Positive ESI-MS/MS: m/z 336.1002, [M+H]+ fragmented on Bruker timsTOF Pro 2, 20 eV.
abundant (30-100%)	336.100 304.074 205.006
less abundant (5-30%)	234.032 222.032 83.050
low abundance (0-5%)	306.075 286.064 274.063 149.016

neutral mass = 335.0924
precursor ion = C17H19ClNO4+
fragments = 304.074 C16H15ClNO3+; 234.032 C12H9ClNO2+; 222.032 C11H9ClNO2+; 205.006 C11H6ClO2+; 83.050 C5H7O+
neutral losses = CH4O (methanol) to 304.074
formula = C17H18ClNO4
rdbe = 9
groups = amide; methoxy; benzene ring; furan; aryl chloride
smiles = c1cccc(Cl)c1-c1ccc(C(=O)NC2COCCC2OC)o1
